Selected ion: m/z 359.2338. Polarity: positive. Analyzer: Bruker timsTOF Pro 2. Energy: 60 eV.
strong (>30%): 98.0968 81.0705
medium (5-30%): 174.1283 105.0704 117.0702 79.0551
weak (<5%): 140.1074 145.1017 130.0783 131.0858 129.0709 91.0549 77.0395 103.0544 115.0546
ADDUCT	[M+H]+
PRECURSOR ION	C21H31N2O3+
FRAGMENTS	174.1283 C12H16N+; 145.1017 C11H13+; 140.1074 C8H14NO+; 117.0702 C9H9+; 105.0704 C8H9+; 98.0968 C6H12N+; 81.0705 C6H9+; 79.0551 C6H7+
DIAGNOSTIC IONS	91.0549 = benzyl/tropylium
FORMULA	C21H30N2O3
RDBE	8
SMILES	CC(=O)NC(C(=O)N1CCC(c2ccccc2CO)CC1)C1CCCC1
NAME	N-(1-cyclopentyl-2-{4-[2-(hydroxymethyl)phenyl]piperidin-1-yl}-2-oxoethyl)acetamide
